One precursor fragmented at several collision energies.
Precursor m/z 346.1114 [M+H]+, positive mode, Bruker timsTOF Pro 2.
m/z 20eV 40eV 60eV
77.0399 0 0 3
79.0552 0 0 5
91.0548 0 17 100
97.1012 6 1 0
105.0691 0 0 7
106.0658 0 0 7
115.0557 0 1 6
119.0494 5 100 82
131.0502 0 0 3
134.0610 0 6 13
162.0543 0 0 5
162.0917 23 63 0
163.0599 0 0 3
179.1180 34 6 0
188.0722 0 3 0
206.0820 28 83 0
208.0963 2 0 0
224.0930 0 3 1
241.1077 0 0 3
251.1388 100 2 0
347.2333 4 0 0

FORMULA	C18H19NO4S
SMILES	O=C(O)C(CNS(=O)(=O)c1ccc(C2CC2)cc1)c1ccccc1
NAME	3-(4-cyclopropylbenzenesulfonamido)-2-phenylpropanoic acid
